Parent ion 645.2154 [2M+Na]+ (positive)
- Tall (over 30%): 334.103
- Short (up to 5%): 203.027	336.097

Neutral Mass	311.1126
Formula	C14H21N3OS2
Fragments	334.103 C14H21N3NaOS2+, 203.027 C10H7N2OS+
Groups	urea, thioether, thiazole
Smiles	CC1SCCN(C(=O)NC(c2nccs2)C2CC2)C1C
Instrument	Bruker timsTOF Pro 2
Collision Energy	40 eV
Ccs	250.8
